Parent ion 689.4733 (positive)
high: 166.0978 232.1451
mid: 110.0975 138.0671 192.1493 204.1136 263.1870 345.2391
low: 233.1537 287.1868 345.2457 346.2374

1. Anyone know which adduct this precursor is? [2M+H]+
2. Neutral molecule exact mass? 344.2325
3. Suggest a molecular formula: C18H28N6O
4. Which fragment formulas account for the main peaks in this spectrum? 263.1870 C14H23N4O+, 232.1451 C13H18N3O+, 204.1136 C11H14N3O+, 166.0978 C8H12N3O+, 110.0975 C7H12N+
5. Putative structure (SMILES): CCOc1cncc(N(C)CC2CCCN(C)C2c2cncn2C)n1
6. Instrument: Bruker timsTOF Pro 2
7. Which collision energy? 60 eV
8. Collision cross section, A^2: 263.1
